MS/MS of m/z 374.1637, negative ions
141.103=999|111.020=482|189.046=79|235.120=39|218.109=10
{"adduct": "[M-H]-", "candidate_formulas": "C18H22FN5O3 (+0.8 ppm), C21H29NOS2 (+5.1 ppm), C16H22ClN9 (+6.1 ppm), C11H27FN5O6P (+7.1 ppm), C15H32ClFNO4P (-8.5 ppm); 72 CHNOPSFCl formulas within 10 ppm", "formula": "C18H22FN5O3", "rdbe": "10", "smiles": "CC(NC(=O)N1CCCC(CC(N)=O)C1)c1nc(-c2cccc(F)c2)no1", "instrument": "Bruker timsTOF Pro 2", "collision_energy": "40 eV", "ccs": "193.2"}
